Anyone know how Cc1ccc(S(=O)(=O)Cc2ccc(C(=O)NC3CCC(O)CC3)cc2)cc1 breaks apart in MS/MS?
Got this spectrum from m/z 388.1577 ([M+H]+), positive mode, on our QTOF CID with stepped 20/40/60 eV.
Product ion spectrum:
mz: [90.047, 106.065, 118.042, 134.060, 135.068, 139.022, 290.085, 388.159]
intensity: [19, 49, 43, 82, 50, 23, 29, 100]
ion: ["C7H6+", "C7H8N+", "C8H6O+", "C8H8NO+", "C8H9NO+", "C7H7OS+", "C15H16NO3S+", "C21H26NO4S+"]
Ion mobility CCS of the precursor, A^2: 208.0
